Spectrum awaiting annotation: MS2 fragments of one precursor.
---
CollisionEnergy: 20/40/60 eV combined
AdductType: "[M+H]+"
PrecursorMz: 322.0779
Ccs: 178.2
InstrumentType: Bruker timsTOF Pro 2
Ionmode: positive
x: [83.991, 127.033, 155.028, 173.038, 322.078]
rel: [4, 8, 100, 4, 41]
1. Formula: C15H16ClN3OS
2. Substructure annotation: amide; benzene ring; thiazole; aryl chloride
3. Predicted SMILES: CCNc1nc(C(=O)N2CCc3cc(Cl)ccc3C2)cs1
